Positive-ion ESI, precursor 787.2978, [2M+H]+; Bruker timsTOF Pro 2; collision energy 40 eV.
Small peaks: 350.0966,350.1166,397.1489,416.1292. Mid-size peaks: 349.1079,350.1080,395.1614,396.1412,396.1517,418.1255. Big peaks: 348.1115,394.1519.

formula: C19H24ClN3O4
fragments: 394.1519 C19H25ClN3O4+, 348.1115 C17H19ClN3O3+
smiles: CCOC(=O)N1CCC(NC(=O)C2CC(=O)N(C)C2c2cccc(Cl)c2)C1
